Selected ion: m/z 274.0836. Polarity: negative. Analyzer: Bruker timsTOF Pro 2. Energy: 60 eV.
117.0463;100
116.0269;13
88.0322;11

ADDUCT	[M-H]-
CANDIDATE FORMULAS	C13H13N3O4 (+1.0 ppm), C14H9N7 (-3.9 ppm), C9H20F2NO2PS (-4.2 ppm), C13H16ClF2NO (+7.4 ppm); 29 CHNOPSFCl formulas within 10 ppm
FORMULA	C13H13N3O4
PRECURSOR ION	C13H12N3O4-
GROUPS	carboxylic acid; amide; benzene ring; morpholine; pyrazole
SMILES	O=C(c1n[nH]c2ccccc12)N1CCOCC1C(=O)O
NAME	4-(1H-indazole-3-carbonyl)morpholine-3-carboxylic acid
